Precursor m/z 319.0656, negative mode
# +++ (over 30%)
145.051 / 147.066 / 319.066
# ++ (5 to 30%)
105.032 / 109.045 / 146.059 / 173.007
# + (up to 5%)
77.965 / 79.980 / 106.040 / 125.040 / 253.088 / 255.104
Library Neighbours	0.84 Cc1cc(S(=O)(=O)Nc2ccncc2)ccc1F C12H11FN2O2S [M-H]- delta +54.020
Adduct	[M-H]-
Formula	C14H13FN4O2S
Fragments	147.066 C7H7N4-, 146.059 C7H6N4-, 145.051 C7H5N4-
Smiles	Cc1nc2c(NS(=O)(=O)c3ccc(F)c(C)c3)cccn2n1
Name	4-FLUORO-3-METHYL-N-{2-METHYL-[1,2,4]TRIAZOLO[1,5-A]PYRIDIN-8-YL}BENZENE-1-SULFONAMIDE
Instrument	Orbitrap ID-X
Collision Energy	merged NCE 20/45/60
